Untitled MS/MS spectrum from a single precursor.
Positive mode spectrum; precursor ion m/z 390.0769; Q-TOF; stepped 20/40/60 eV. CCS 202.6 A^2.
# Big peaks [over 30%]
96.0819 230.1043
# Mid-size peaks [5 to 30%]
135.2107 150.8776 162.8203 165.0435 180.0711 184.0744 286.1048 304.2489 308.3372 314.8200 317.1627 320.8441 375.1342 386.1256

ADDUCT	[M+H]+
NEUTRAL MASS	389.0700
FRAGMENTS	96.0819 C6H10N+
FORMULA	C16H20ClNO6S
RDBE	7
GROUPS	carboxylic acid, amide, sulfone, benzene ring, aryl chloride
SMILES	C1CC(N(CCC(=O)O)C(=O)c2cc(S(C)(=O)=O)ccc2Cl)CCO1
NAME	3-[1-(2-chloro-5-methanesulfonylphenyl)-N-(oxan-4-yl)formamido]propanoic acid
